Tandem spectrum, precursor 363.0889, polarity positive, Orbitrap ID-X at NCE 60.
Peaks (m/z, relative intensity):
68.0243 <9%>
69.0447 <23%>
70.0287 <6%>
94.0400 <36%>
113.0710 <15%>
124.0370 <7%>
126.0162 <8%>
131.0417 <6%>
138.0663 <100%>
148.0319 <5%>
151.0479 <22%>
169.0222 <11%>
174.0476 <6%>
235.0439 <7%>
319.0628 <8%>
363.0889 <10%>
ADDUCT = [M+H]+
FORMULA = C11H12F6N4O3
FRAGMENTS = 319.0628 C9H9F6N4O2+; 235.0439 C7H6F3N4O2+; 70.0287 C3H4NO+
SMILES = C(F)(F)(F)COc1nc(OCC(F)(F)F)nc(N2CCOCC2)n1
